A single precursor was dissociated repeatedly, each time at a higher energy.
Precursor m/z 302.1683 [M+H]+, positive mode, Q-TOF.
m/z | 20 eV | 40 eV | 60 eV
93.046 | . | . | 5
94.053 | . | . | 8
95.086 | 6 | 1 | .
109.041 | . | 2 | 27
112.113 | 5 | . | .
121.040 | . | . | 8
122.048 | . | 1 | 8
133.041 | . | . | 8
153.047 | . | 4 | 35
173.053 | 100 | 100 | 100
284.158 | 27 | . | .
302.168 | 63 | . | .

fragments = 284.158 C14H20F2N3O+, 173.053 C7H7F2N2O+
formula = C14H21F2N3O2
smiles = Cc1nn(CC(F)F)cc1C(=O)NCC1CCC(C)(C)O1
